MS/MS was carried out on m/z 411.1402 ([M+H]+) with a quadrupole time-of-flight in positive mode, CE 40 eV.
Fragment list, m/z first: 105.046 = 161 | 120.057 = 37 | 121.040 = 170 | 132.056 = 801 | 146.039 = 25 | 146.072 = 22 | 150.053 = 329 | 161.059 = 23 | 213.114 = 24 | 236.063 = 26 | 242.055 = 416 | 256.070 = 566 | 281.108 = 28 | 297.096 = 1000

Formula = C17H17F3N6O3
Smiles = COCc1noc(CN2CCC(c3nc(-c4ccncc4)no3)(C(F)(F)F)C2)n1
